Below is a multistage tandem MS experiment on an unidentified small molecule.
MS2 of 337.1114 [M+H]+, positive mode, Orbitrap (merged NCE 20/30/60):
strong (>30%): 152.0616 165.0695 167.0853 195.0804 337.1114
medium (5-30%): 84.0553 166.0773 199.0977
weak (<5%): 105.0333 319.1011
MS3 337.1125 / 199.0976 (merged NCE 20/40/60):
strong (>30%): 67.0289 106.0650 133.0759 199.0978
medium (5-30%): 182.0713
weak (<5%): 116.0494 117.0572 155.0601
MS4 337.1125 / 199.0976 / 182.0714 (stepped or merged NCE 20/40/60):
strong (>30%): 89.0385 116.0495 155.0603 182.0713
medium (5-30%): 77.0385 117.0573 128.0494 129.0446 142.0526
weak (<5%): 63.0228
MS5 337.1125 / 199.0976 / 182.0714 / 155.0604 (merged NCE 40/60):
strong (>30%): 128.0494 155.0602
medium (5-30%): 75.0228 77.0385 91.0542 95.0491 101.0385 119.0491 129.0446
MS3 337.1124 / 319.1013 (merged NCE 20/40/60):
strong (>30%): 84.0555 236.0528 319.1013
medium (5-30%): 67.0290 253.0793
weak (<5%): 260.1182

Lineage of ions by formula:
C18H17N4OS+, minus H2O gives C18H15N4S+
{"formula": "C18H16N4OS", "name": "2-[(4,6-diaminopyrimidin-2-yl)sulfanyl]-1,2-diphenylethanone", "smiles": "Nc1cc(N)nc(SC(C(=O)c2ccccc2)c2ccccc2)n1"}
